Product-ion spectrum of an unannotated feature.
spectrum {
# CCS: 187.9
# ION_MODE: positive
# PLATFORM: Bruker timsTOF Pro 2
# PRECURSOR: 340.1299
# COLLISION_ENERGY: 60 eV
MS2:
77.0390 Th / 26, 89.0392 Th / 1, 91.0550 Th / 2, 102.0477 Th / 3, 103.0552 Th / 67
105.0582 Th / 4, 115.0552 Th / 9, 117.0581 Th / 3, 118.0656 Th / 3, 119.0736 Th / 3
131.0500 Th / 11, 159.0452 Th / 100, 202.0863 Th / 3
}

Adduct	[M+H]+
Formula	C18H17N3O4
Smiles	Cc1c(C(=O)NCCNc2ccc([N+](=O)[O-])cc2)oc2ccccc12
Name	3-methyl-N-{2-[(4-nitrophenyl)amino]ethyl}-1-benzofuran-2-carboxamide
